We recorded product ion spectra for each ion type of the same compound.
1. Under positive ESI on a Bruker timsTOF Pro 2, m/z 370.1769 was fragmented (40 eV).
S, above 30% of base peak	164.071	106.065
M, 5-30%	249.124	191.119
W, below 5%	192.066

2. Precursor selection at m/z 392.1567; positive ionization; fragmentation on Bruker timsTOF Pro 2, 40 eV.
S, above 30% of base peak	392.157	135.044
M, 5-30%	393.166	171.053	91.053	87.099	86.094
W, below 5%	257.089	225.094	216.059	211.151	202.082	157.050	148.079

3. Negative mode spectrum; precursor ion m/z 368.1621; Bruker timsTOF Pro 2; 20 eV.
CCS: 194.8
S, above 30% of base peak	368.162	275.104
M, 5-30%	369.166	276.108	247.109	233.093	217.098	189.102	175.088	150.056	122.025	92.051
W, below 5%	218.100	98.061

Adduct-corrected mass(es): 369.1696 from 370.1769 as [M+H]+, 369.1675 from 392.1567 as [M+Na]+, 369.1694 from 368.1621 as [M-H]-.
Give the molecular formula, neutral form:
C20H23N3O4
Peak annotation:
from the [M-H]- precursor, 275.104 C14H15N2O4-; 247.109 C13H15N2O3-; 217.098 C12H13N2O2-; 150.056 C8H8NO2-; 92.051 C6H6N-
Report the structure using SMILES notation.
O1CCOc2ccc(NC(=O)CN(CC)CC(=O)Nc3ccccc3)cc21
